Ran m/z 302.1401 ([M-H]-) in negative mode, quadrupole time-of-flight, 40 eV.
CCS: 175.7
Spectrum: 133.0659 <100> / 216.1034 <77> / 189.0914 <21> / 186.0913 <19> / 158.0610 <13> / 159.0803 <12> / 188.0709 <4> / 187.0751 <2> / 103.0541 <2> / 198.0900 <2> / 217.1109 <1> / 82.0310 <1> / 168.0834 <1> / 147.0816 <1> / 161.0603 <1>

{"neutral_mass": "303.1471", "precursor_ion": "C17H20NO4-", "fragments": "216.1034 C13H14NO2-; 188.0709 C11H10NO2-; 186.0913 C12H12NO-; 158.0610 C10H8NO-; 133.0659 C9H9O-", "formula": "C17H21NO4", "smiles": "C1CC1N(CC(C)C(=O)O)C(=O)c1ccc2c(c1)CCOC2", "name": "3-[N-cyclopropyl-1-(3,4-dihydro-1H-2-benzopyran-6-yl)formamido]-2-methylpropanoic acid"}
